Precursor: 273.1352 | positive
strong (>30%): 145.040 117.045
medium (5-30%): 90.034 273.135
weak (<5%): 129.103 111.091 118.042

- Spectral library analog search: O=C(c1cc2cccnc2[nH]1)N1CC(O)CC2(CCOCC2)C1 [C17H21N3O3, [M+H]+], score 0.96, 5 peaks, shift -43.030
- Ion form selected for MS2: [M+H]+
- Top-ranked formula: C14H16N4O2
- Structure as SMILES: CC(=O)NC1CCN(C(=O)c2ccc3nc[nH]c3c2)C1
- Which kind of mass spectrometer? Bruker timsTOF Pro 2
- Collision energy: stepped 20/40/60 eV
- CCS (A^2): 162.6
